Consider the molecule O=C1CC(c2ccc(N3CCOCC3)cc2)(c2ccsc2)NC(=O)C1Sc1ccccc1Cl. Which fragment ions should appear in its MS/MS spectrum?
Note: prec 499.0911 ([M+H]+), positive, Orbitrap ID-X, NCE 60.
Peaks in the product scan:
108.0030:4 [C6H4S+] 109.0107:5 [C6H5S+] 110.9900:8 138.9946:19 142.9718:100 [C6H4ClS+] 146.0600:4 [C9H8NO+] 154.9718:7 [C7H4ClS+] 182.9669:10 [C8H4ClOS+] 190.0865:28 193.0194:4 210.9619:17 [C9H4ClO2S+] 213.0610:8 225.0613:6 226.0451:8 253.0560:43 254.0637:7 [C15H12NOS+] 270.0950:11 [C16H16NOS+] 271.1029:11 298.0900:10 [C17H16NO2S+] 311.0978:17
